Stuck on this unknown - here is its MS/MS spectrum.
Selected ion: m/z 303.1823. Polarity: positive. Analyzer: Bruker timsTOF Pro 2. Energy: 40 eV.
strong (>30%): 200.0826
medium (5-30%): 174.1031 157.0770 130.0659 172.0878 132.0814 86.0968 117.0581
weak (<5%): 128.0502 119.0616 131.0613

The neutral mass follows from [M+H]+ as 303.1823 - 1.0073 = 302.1750 Da.
Formula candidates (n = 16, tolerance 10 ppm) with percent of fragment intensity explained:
C9H22N10S +0.2 ppm, 11%
C13H23FN4O3 -1.3 ppm, 7%
C16H22N4O2 +2.5 ppm, 89%
C9H19FN10O +7.6 ppm, 89%
C11H20F2N8 -9.5 ppm, 21%
Coverage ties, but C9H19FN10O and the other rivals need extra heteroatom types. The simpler C16H22N4O2 is right (+2.5 ppm; RDBE 8).
Formulas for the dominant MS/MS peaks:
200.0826 C11H10N3O+, loss of C5H13NO
174.1031 C10H12N3+, loss of C6H11NO2
172.0878 C10H10N3+, loss of C6H13NO2
157.0770 C10H9N2+, loss of C6H14N2O2
128.0502 C9H6N+, loss of C7H17N3O2
86.0968 C5H12N+, loss of C11H11N3O2
Q: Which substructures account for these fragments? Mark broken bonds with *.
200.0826 *C(=O)Nc1nn(-c2ccccc2)cc1C
174.1031 *Nc1nn(-c2ccccc2)cc1C
172.0878 *Nc1nn(-c2ccccc2)cc1C
157.0770 *c1nn(-c2ccccc2)cc1C
Verdict: 3-(2-hydroxy-3-methylbutyl)-1-(4-methyl-1-phenyl-1H-pyrazol-3-yl)urea, formula C16H22N4O2, SMILES Cc1cn(-c2ccccc2)nc1NC(=O)NCC(O)C(C)C.
